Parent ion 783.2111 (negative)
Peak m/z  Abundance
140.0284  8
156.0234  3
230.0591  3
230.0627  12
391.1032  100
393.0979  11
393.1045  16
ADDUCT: [2M-H]-
NEUTRAL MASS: 392.1103
FORMULA: C20H19ClF2N2O2
PRECURSOR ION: C40H37Cl2F4N4O4-
FRAGMENTS: 391.1032 C20H18ClF2N2O2-, 230.0627 C13H9FNO2-
RDBE: 11
SMILES: Cc1c(Cl)cccc1NC(=O)C1CCN(C(=O)c2ccc(F)cc2F)CC1
NAME: N-(3-chloro-2-methylphenyl)-1-(2,4-difluorobenzoyl)piperidine-4-carboxamide
INSTRUMENT: Bruker timsTOF Pro 2
COLLISION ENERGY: 60 eV
CCS: 274.3
